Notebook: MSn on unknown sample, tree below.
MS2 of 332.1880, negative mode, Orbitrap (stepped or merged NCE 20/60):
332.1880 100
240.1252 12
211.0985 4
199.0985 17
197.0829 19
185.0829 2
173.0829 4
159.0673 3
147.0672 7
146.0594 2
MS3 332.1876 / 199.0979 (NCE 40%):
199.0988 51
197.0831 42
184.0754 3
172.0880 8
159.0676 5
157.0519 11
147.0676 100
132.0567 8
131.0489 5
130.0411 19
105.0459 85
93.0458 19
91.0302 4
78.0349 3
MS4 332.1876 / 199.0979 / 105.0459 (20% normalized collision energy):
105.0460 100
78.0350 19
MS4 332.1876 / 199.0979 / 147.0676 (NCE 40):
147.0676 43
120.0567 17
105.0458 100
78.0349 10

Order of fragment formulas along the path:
C20H22N5-, minus C9H11N gives C11H11N4-, minus C4H4 gives C7H7N4-
{"adduct": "[M-H]-", "formula": "C20H23N5", "smiles": "Cc1cc2ncnc(N3CC4CN(Cc5ccccc5)CC4C3)c2[nH]1"}
